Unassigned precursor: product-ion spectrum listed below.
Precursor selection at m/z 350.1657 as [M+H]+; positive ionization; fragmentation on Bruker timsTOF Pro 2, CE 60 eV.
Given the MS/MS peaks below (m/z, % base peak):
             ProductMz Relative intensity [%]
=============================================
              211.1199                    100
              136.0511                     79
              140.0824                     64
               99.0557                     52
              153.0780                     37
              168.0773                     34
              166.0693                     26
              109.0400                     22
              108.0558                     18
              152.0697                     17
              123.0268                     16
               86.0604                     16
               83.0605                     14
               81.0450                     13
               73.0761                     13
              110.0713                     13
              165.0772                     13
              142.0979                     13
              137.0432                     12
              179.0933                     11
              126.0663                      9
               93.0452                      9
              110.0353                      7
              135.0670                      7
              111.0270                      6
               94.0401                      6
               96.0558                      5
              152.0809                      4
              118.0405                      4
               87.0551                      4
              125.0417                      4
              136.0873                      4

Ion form [M+H]+; neutral M computed as 350.1657 - 1.0073 = 349.1584.
50 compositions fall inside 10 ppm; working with C16H23N5O2S (+3.4 ppm; RDBE 8).
Reading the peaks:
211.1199 C9H15N4O2+, loss of C7H9NS
168.0773 C7H10N3O2+, loss of C9H14N2S
166.0693 C9H12NS+, loss of C7H12N4O2
153.0780 C6H9N4O+, loss of C10H15NOS
140.0824 C6H10N3O+, loss of C10H14N2OS
136.0511 C6H6N3O+, loss of C10H18N2OS
99.0557 C4H7N2O+, loss of C12H17N3OS
Assigned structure COCCn1cc(NC(=O)NCCN2CCc3sccc3C2)cn1; molecular formula C16H23N5O2S.
